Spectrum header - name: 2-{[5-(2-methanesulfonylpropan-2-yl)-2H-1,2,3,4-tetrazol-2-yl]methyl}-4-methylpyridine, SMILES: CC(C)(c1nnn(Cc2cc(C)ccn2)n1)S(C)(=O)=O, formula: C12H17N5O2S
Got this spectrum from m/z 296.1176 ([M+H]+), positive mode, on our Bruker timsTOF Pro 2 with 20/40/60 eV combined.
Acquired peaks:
- abundant (above 30% of base peak): 107.0736 [C7H9N+] / 189.1271
- less abundant (5-30%): 92.0501 [C6H6N+] / 106.0659 [C7H8N+] / 121.0767 / 268.1121
- low abundance (below 5%): 144.0815 / 188.1193
CCS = 162.6
